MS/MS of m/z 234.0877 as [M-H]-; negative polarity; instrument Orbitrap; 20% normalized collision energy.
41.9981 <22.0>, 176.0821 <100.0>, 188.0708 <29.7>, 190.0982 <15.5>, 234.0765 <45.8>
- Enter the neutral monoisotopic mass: 235.0957
- Formula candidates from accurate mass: C6H14ClN7O (+0.6 ppm), C9H15F2N3S (-2.1 ppm), C6H13F4N3O2 (+2.5 ppm), C11H13N3O3 (-3.0 ppm), C11H16ClF2N (+4.4 ppm)
- MolecularFormula: C11H13N3O3
